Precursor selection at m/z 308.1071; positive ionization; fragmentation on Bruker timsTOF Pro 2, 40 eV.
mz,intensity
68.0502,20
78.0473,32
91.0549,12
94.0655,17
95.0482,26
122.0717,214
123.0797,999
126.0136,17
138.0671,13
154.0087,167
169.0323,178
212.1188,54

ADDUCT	[M+H]+
FORMULA	C14H17N3O3S
SMILES	COCc1ccc(S(=O)(=O)Cc2nc(C3CC3)n[nH]2)cc1
NAME	3-cyclopropyl-5-{[4-(methoxymethyl)benzenesulfonyl]methyl}-1H-1,2,4-triazole
